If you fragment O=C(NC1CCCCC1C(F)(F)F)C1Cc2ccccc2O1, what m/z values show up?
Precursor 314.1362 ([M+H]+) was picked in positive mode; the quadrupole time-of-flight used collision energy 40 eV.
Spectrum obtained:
91.0544  100, 103.0542  3, 109.0449  10, 111.0607  29, 119.0494  88, 121.0651  3, 131.0669  33, 151.0732  4, 168.0996  7
